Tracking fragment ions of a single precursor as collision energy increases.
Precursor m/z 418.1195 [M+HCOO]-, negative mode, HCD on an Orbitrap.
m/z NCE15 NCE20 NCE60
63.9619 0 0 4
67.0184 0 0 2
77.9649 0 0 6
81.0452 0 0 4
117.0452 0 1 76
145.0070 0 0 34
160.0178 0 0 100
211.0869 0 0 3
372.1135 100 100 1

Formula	C17H19N5O3S
Smiles	Cn1cnc(S(=O)(=O)N2CCC(C(=O)Nc3cccc(C#N)c3)CC2)c1
